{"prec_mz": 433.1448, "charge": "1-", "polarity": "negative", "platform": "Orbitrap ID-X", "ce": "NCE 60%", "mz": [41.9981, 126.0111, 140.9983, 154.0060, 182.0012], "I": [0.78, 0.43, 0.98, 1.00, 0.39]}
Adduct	[M-H]-
Neutral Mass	434.1521
Formula	C21H24ClFN4O3
Precursor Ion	C21H23ClFN4O3-
Fragments	182.0012 C8H5ClNO2-, 41.9981 CNO-
Diagnostic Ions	41.9981 = cyanate
Class	Benzenoids > Benzene and substituted derivatives > N-phenylureas
Smiles	c1(OCC(=O)N2CCN(Cc3ccc(F)cc3)CC2C)ccc(Cl)cc1NC(N)=O
